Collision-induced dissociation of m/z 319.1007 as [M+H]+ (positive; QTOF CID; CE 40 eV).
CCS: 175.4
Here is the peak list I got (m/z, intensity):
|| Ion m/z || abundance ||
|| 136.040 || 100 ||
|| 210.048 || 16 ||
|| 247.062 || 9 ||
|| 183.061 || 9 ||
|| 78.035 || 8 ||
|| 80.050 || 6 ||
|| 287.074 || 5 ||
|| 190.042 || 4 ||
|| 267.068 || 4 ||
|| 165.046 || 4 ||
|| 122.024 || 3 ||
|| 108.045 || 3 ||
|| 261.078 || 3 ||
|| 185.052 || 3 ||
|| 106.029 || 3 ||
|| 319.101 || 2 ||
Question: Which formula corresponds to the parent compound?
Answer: C15H12F2N4O2
Question: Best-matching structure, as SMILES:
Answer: COc1ncccc1C(=O)Nc1ccc2[nH]c(C(F)F)nc2c1
Question: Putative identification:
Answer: N-[2-(difluoromethyl)-1H-1,3-benzodiazol-5-yl]-2-methoxypyridine-3-carboxamide
